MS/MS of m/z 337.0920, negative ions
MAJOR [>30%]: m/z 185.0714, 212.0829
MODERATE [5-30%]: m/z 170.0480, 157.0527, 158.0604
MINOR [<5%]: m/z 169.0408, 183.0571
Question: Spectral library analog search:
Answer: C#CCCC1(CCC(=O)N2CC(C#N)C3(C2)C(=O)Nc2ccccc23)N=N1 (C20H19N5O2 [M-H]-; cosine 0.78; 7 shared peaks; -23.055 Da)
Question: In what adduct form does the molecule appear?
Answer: [M-H]-
Question: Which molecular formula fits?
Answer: C15H13F3N4O2
Question: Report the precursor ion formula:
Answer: C15H12F3N4O2-
Question: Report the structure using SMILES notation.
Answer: N#CC1CN(C(=O)NCC(F)(F)F)CC12C(=O)Nc1ccccc12
Question: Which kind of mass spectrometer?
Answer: Bruker timsTOF Pro 2
Question: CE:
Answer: 40 eV
Question: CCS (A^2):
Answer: 170.7
